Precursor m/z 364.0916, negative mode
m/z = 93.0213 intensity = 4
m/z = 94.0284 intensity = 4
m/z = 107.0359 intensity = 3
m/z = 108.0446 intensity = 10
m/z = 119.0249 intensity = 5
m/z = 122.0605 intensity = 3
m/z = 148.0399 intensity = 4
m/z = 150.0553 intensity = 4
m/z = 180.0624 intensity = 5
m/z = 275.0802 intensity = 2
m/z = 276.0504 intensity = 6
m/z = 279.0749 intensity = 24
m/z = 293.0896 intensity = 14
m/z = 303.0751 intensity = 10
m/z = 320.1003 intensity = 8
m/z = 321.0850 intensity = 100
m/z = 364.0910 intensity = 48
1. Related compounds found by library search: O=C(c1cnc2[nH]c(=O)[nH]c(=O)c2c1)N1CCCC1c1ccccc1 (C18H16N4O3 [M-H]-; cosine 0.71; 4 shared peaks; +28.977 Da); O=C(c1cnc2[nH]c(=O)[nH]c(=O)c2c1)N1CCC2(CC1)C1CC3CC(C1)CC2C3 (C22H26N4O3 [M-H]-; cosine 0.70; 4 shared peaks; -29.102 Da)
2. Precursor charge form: [M-H]-
3. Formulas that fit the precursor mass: C17H14F3N3O3 (+0.4 ppm), C15H25ClNO3PS (+2.0 ppm), C12H15ClF3N7O (+2.8 ppm), C11H19ClF3N3O5 (+6.4 ppm); 116 CHNOPSFCl formulas within 10 ppm
4. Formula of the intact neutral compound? C17H14F3N3O3
5. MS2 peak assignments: 321.0850 C16H12F3N2O2-, 293.0896 C15H12F3N2O-, 279.0749 C14H10F3N2O-
6. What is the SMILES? O=C1NCCN(C(=O)c2ncccc2O)C1c1ccc(C(F)(F)F)cc1
7. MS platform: Bruker timsTOF Pro 2
8. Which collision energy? stepped 20/40/60 eV
9. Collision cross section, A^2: 192.2
